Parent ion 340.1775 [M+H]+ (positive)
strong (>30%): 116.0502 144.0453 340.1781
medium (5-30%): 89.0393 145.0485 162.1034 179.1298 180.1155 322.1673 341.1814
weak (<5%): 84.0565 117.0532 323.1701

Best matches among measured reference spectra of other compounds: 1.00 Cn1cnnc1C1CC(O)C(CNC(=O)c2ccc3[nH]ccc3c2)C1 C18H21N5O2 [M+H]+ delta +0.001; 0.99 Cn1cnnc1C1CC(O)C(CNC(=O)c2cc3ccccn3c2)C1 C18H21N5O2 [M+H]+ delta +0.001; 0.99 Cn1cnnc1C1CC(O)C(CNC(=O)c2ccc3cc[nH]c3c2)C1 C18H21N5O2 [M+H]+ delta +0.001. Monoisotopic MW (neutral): 339.1695. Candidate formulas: C15H22FN5O3 (-1.3 ppm), C18H21N5O2 (+2.1 ppm), C10H25N7O4S (+4.0 ppm), C10H26ClN9S (-5.4 ppm), C17H25NO6 (+6.0 ppm); 33 CHNOPSFCl formulas within 10 ppm. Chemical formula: C18H21N5O2. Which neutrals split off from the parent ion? H2O (water) to 322.1673. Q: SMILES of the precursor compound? C1C(c2nncn2C)CC(CNC(=O)c2cccc3[nH]ccc23)C1O. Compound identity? N-{[(1R,2R,4S)-2-hydroxy-4-(4-methyl-4H-1,2,4-triazol-3-yl)cyclopentyl]methyl}-1H-indole-4-carboxamide. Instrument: Bruker timsTOF Pro 2. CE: stepped 20/40/60 eV. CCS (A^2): 180.9.
